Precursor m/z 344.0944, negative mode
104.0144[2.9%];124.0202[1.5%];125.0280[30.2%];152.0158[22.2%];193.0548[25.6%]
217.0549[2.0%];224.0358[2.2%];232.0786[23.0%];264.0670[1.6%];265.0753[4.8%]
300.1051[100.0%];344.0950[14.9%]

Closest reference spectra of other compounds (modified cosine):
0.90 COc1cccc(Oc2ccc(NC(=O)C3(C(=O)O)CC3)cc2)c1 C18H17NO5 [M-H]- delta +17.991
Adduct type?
[M-H]-
Candidate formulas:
C18H16FNO5 (+1.2 ppm), C10H23N3O6S2 (-3.3 ppm), C15H20FNO5S (-8.5 ppm), C13H14F3N5O3 (-9.3 ppm); 81 CHNOPSFCl formulas within 10 ppm
Which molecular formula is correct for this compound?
C18H16FNO5
Determine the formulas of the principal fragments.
300.1051 C17H15FNO3-; 232.0786 C13H11FNO2-; 193.0548 C10H8FNO2-; 152.0158 C7H3FNO2-; 125.0280 C6H4FNO-
Structure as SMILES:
COc1ccccc1Oc1ccc(NC(=O)C2(C(=O)O)CC2)cc1F
Which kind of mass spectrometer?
Bruker timsTOF Pro 2
CE:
20/40/60 eV combined
Collision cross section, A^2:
187.7
